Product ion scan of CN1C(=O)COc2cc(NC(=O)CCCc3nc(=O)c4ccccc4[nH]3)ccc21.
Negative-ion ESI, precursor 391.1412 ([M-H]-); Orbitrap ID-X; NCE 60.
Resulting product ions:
High (over 30%): 159.0565 [C9H7N2O-] / 171.0566 [C10H7N2O-]
Mid (5 to 30%): 120.0456 [C7H6NO-] / 135.0566 [C7H7N2O-] / 177.0673 [C9H9N2O2-]
Low (up to 5%): 213.0675 [C12H9N2O2-]
